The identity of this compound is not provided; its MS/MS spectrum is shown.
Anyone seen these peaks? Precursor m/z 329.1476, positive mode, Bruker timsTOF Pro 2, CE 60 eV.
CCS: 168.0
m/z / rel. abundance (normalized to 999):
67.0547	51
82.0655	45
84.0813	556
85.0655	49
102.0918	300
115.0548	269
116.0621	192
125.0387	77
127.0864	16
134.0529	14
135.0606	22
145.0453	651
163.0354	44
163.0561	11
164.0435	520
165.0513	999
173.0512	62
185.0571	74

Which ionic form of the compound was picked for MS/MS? [M+H]+. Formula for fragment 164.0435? C10H6F2+. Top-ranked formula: C16H19F3N2O2. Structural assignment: O=C(NC1(C(F)(F)F)CCc2ccccc21)N1CCCC1CO.
